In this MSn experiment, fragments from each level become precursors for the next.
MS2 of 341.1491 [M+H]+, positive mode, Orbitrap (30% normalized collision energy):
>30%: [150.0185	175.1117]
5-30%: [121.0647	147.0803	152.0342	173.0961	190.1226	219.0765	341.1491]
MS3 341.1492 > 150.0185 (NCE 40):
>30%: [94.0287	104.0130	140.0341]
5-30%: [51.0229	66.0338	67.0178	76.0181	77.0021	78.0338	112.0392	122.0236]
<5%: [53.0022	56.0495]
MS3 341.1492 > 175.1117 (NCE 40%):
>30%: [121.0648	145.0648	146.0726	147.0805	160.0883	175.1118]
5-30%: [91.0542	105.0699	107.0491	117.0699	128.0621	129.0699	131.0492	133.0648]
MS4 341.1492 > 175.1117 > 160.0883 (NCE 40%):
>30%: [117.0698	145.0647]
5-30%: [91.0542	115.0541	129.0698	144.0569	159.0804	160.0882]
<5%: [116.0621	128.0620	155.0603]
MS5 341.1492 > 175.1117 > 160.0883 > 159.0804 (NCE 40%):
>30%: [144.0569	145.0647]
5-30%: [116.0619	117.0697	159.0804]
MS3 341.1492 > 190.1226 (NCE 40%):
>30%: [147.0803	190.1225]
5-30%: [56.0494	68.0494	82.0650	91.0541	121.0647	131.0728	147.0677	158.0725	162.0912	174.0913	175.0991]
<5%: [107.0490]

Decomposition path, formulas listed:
C19H21N2O4+ -(C12H17NO)-> C7H4NO3+
C19H21N2O4+ -(C7H6N2O3)-> C12H15O+ -(CH3)-> C11H12O+ -(H)-> C11H11O+
C19H21N2O4+ -(C7H5NO3)-> C12H16NO+
{"formula": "C19H20N2O4", "smiles": "COc1cccc(CC2CCCN2C(=O)c2cncc(C(=O)O)c2)c1"}
